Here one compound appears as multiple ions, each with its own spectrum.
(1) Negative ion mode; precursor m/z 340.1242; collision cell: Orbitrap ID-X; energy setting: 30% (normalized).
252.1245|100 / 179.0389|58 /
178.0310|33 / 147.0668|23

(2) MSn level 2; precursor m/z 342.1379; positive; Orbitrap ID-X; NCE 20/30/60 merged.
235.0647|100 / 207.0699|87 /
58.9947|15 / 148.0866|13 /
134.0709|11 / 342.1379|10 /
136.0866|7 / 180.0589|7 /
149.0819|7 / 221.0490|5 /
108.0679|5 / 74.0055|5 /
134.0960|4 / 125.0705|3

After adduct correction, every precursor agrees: 341.1315 from 340.1242 as [M-H]-; 341.1306 from 342.1379 as [M+H]+.
{"formula": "C17H19N5OS", "fragments": "from the [M-H]- precursor, 179.0389 C7H7N4S-", "smiles": "Cc1ccc(NC(=O)C(C)Sc2nc3nc(C)cc(C)n3n2)cc1"}
